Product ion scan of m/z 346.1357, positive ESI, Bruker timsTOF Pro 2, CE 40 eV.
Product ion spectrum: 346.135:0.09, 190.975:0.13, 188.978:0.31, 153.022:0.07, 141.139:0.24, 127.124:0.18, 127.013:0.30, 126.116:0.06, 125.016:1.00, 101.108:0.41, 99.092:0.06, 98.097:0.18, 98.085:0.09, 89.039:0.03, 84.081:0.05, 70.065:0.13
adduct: [M+H]+
formula: C15H24ClN3O2S
smiles: C1CN(C(C)CNS(=O)(=O)c2ccc(Cl)cc2C)CCN1C
